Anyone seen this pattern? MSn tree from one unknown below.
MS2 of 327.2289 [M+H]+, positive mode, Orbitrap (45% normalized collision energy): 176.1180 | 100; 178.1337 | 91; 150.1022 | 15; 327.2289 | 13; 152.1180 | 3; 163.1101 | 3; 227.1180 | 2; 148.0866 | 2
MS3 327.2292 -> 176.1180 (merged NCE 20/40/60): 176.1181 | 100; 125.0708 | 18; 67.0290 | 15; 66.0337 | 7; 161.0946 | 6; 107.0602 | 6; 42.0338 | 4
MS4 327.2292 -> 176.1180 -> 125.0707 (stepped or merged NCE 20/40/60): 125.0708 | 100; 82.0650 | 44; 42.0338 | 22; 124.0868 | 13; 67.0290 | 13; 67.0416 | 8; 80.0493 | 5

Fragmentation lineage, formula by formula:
C18H27N6+ -(C8H13N3)-> C10H14N3+
- Formula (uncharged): C18H26N6
- Annotated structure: CCc1c(C)nc(C)nc1N1CCN(c2nc(C)cc(C)n2)CC1
